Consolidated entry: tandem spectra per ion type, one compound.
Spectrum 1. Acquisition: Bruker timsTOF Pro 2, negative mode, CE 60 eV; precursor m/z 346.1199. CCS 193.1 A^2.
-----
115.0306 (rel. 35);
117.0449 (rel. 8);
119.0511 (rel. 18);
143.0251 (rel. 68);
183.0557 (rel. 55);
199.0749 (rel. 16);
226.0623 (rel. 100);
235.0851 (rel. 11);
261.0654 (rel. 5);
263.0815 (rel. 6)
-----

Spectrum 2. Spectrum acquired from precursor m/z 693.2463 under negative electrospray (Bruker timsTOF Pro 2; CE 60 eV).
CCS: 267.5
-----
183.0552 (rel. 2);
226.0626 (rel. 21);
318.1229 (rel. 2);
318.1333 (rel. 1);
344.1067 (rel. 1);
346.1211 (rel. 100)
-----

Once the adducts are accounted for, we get 347.1272 from 346.1199 as [M-H]-; 347.1268 from 693.2463 as [2M-H]-.
Formula: C20H17N3O3
Fragments: from the [2M-H]- precursor, 346.1211 C20H16N3O3-, 226.0626 C12H8N3O2-
Smiles: Cc1cc(=O)[nH]c(-c2cccc(NC(=O)c3ccc4c(c3)COC4)c2)n1
Name: N-[3-(4-methyl-6-oxo-1,6-dihydropyrimidin-2-yl)phenyl]-1,3-dihydro-2-benzofuran-5-carboxamide
